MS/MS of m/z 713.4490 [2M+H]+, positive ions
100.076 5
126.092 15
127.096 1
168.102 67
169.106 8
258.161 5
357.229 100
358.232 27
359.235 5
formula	C20H28N4O2
fragments	357.229 C20H29N4O2+; 258.161 C15H20N3O+; 168.102 C9H14NO2+; 126.092 C7H12NO+; 100.076 C5H10NO+
rdbe	9
smiles	CC(CC(=O)Nc1ccc2[nH]c(C(C)(C)C)nc2c1)N1CCCCC1=O
instrument	Bruker timsTOF Pro 2
collision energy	stepped 20/40/60 eV
ccs	263.8
